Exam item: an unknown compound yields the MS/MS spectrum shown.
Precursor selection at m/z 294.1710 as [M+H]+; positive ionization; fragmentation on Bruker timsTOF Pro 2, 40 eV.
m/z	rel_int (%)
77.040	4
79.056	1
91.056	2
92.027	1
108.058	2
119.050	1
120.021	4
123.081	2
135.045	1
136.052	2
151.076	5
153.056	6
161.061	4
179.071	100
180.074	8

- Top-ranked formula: C16H23NO4
- Best-matching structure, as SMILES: COc1cc(CNC2CCCCC2O)cc2c1OCCO2
